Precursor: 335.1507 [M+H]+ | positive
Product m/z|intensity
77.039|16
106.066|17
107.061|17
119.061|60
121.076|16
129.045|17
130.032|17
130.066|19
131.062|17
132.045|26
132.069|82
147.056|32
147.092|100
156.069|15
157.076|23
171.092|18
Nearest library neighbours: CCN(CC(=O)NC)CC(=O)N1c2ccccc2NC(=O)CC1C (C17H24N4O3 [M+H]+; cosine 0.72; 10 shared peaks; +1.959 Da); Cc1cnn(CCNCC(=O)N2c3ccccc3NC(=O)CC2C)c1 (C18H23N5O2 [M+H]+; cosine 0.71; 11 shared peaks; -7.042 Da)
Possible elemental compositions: C19H18N4O2 (+1.3 ppm), C10H25Cl2FN6O (-5.0 ppm), C9H24FN4O6P (+5.0 ppm), C14H18F4N4O (+5.2 ppm); 58 CHNOPSFCl formulas within 10 ppm
Elemental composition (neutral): C19H18N4O2
Molecular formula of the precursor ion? C19H19N4O2+
Identify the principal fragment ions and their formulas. 171.092 C11H11N2+, 157.076 C10H9N2+, 147.092 C9H11N2+, 147.056 C8H7N2O+, 132.069 C8H8N2+, 132.045 C8H6NO+, 130.066 C9H8N+, 119.061 C7H7N2+
Translate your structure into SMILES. CC1CC(=O)Nc2ccccc2N1Cc1nc2ccccc2c(=O)[nH]1
Which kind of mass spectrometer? Bruker timsTOF Pro 2
CE: 60 eV
Collision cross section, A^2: 176.2
